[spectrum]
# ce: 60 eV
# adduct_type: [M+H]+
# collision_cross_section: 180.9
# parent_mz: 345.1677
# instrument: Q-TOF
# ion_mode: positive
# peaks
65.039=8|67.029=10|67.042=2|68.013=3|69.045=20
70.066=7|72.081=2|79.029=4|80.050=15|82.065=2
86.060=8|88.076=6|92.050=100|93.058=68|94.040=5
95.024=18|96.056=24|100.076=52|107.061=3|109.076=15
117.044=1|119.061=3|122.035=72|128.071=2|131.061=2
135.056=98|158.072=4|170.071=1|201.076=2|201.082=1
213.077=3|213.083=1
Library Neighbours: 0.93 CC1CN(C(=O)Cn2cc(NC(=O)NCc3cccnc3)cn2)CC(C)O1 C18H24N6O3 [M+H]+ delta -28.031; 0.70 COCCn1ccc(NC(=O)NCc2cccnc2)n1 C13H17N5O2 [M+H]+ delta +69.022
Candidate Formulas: C16H20N6O3 (+2.1 ppm), C15H30ClFO3S (+4.7 ppm), C11H18F2N10O (-8.4 ppm), C16H22F6O (+8.5 ppm); 58 CHNOPSFCl formulas within 10 ppm
Formula: C16H20N6O3
Smiles: O=C(NCc1cccnc1)Nc1cnn(CC(=O)N2CCOCC2)c1
